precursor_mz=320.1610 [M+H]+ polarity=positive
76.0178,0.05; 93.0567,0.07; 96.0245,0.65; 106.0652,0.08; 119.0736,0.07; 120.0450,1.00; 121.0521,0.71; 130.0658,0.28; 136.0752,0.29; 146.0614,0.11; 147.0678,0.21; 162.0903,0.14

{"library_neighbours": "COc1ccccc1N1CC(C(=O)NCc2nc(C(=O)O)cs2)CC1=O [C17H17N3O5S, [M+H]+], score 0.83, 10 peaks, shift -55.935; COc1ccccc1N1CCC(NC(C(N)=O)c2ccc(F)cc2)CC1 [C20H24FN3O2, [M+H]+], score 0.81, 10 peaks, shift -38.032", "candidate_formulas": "C16H21N3O4 (+1.6 ppm), C11H22ClN7O2 (+4.3 ppm), C10H22N7O3P (+4.9 ppm), C16H24ClF2NO (+7.1 ppm); 30 CHNOPSFCl formulas within 10 ppm", "formula": "C16H21N3O4", "groups": "amide; lactam; methoxy; benzene ring", "smiles": "COc1ccccc1N1CC(C(=O)NC(C)(C)C(N)=O)CC1=O", "name": "2-{[1-(2-methoxyphenyl)-5-oxopyrrolidin-3-yl]formamido}-2-methylpropanamide", "instrument": "Bruker timsTOF Pro 2", "collision_energy": "60 eV", "ccs": "174.4"}
